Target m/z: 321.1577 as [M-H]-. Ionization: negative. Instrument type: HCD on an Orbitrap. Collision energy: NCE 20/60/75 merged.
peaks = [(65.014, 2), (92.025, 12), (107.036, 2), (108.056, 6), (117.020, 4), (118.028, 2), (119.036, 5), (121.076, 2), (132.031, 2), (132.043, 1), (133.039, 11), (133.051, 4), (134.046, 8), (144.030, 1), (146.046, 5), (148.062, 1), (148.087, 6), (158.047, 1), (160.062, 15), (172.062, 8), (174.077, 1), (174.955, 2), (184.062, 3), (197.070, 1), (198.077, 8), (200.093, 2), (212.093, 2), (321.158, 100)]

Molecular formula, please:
C16H18N8
Elucidated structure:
Cc1cc(N2CC3CN(c4ncnc5nc[nH]c45)CC3C2)ncn1
